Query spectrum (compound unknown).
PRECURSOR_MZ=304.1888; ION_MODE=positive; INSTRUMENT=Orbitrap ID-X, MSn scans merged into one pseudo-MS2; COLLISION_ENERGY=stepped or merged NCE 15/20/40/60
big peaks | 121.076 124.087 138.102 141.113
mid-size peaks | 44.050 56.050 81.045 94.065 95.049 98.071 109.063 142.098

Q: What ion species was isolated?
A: [M+H]+
Q: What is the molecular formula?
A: C14H21N7O
Q: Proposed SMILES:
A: CCc1nc(C(C)NC(=O)NC2CCCc3cn[nH]c32)n[nH]1
